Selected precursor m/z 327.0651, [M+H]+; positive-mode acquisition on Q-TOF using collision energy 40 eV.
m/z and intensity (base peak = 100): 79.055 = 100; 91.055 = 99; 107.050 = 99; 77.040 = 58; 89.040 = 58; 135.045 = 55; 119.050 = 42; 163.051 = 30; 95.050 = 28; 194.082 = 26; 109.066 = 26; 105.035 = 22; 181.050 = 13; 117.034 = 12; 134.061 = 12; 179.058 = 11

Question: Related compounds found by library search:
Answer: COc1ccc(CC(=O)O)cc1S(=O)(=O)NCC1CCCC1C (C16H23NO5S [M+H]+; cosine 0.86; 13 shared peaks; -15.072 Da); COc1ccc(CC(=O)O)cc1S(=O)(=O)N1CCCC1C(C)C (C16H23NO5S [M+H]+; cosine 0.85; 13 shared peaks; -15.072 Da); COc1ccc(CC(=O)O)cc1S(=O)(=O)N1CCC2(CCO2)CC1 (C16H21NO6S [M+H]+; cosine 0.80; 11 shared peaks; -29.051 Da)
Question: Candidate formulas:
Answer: C13H14N2O6S (+1.7 ppm), C15H16Cl2N2O2 (-3.2 ppm), C16H19ClOS2 (+3.8 ppm), C11H19ClF4S2 (+7.8 ppm); 103 CHNOPSFCl formulas within 10 ppm
Question: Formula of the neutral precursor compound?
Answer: C13H14N2O6S
Question: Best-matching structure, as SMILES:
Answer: O=S(=O)(Nc1cnoc1C)c1cc(CC(=O)O)ccc1OC
Question: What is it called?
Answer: 2-{4-methoxy-3-[(5-methyl-1,2-oxazol-4-yl)sulfamoyl]phenyl}acetic acid
